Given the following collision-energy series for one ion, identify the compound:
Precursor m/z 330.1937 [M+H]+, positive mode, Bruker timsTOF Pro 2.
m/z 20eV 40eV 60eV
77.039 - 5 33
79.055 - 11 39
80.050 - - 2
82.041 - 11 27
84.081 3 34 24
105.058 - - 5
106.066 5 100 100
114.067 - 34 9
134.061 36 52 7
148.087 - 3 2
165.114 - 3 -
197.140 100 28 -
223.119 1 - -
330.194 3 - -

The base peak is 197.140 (C9H17N4O+) when the collision energy is low and 106.066 (C7H8N+) when it is high.
1. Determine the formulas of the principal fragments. 197.140 C9H17N4O+; 134.061 C8H8NO+; 114.067 C4H8N3O+; 106.066 C7H8N+; 84.081 C5H10N+; 82.041 C3H4N3+; 77.039 C6H5+
2. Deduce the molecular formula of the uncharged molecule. C17H23N5O2
3. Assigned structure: COCc1n[nH]c(C2CCCCN2C(=O)c2cc[nH]c2C2CC2)n1
4. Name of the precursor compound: 1-(2-cyclopropyl-1H-pyrrole-3-carbonyl)-2-[3-(methoxymethyl)-1H-1,2,4-triazol-5-yl]piperidine
